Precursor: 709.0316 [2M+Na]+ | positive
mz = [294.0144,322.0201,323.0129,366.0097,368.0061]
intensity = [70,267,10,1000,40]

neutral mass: 343.0198
formula: C14H9N5O2S2
instrument: Bruker timsTOF Pro 2
collision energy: 40 eV
ccs: 247.2
